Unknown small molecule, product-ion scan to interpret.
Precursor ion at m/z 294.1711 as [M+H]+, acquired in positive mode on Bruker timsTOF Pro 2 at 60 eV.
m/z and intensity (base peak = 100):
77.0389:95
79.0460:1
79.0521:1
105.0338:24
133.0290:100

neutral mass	293.1627
precursor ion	C16H24NO4+
formula	C16H23NO4
groups	amide; alcohol; benzene ring
smiles	c1(C(=O)NCC(CC)(CC)CO)ccc2c(c1)COCO2
name	N-(2,2-diethyl-3-hydroxypropyl)-2,4-dihydro-1,3-benzodioxine-6-carboxamide
